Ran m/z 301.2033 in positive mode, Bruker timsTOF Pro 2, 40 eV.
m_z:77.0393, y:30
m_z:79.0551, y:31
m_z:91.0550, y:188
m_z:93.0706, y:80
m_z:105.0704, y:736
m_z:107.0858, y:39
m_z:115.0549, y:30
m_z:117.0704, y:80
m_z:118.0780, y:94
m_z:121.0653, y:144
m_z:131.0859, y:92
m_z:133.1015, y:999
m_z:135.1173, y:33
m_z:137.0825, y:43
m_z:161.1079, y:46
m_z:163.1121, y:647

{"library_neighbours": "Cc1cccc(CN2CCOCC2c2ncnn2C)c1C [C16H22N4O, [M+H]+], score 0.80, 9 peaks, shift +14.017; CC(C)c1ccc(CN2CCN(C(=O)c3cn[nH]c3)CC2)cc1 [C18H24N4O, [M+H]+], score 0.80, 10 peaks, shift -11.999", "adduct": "[M+H]+", "neutral_mass": "300.1950", "formula": "C17H24N4O", "fragments": "163.1121 C11H15O+, 133.1015 C10H13+, 121.0653 C8H9O+, 105.0704 C8H9+, 91.0550 C7H7+", "smiles": "COc1ccc(C(C)C)cc1CN1CCCC1c1ncn[nH]1"}
